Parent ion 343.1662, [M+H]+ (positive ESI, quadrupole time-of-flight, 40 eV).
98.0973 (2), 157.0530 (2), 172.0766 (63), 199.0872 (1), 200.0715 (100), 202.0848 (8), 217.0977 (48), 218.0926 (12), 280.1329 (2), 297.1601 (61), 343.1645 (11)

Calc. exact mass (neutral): 342.1580. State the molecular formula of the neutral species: C19H22N2O4. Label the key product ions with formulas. 297.1601 C18H21N2O2+; 200.0715 C12H10NO2+; 172.0766 C11H10NO+. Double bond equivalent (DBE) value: 10. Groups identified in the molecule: carboxylic acid; amide; methoxy; benzene ring; pyridine. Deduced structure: COc1ccc2nc(C)c(C(=O)NC3(C(=O)O)CCCCC3)cc2c1.
